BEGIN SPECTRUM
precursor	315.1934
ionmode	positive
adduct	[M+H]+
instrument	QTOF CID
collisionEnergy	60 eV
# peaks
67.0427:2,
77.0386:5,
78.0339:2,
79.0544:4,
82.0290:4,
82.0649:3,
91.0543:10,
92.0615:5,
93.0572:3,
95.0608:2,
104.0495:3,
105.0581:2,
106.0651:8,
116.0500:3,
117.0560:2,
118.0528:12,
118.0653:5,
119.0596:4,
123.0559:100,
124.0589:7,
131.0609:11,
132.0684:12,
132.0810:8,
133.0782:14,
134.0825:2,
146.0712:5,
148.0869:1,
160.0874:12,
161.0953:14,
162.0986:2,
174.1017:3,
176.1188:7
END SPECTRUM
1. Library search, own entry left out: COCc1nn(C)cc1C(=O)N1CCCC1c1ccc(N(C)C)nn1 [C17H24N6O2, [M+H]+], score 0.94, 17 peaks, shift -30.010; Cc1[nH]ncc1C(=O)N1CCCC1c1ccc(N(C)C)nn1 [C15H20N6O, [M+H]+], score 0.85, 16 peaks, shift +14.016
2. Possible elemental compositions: C13H23FN6O2 (-1.7 ppm), C16H22N6O (+2.0 ppm), C18H31ClS (+8.4 ppm); 23 CHNOPSFCl formulas within 10 ppm
3. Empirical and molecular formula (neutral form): C16H22N6O
4. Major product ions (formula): 133.0782 C8H9N2+, 123.0559 C6H7N2O+, 118.0528 C7H6N2+
5. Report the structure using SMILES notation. C1CCN(C(=O)c2cn(C)nc2C)C1c1ccc(N(C)C)nn1
